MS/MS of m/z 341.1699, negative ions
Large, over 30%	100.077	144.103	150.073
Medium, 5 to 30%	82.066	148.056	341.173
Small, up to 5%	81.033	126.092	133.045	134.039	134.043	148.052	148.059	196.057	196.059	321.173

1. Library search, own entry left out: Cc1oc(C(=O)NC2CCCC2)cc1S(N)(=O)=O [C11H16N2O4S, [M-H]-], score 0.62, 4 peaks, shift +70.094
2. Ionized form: [M-H]-
3. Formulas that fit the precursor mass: C15H29F2O4P (+0.1 ppm), C15H21F3N6 (-2.3 ppm), C17H24F2N2O3 (+4.9 ppm), C12H22F4N6O (-5.7 ppm), C12H23ClN10 (-7.0 ppm); 43 CHNOPSFCl formulas within 10 ppm
4. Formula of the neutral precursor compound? C17H24F2N2O3
5. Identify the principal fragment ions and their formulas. 150.073 C9H9FN-, 144.103 C7H14NO2-, 100.077 C5H10NO-
6. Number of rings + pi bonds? 6
7. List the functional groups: alcohol; urea; benzene ring; morpholine; aryl fluoride
8. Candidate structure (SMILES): CC(O)CC1COCCN1C(=O)NCC(C)c1ccc(F)cc1F
9. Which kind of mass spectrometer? Bruker timsTOF Pro 2
10. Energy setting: 20/40/60 eV combined
11. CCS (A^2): 178.8
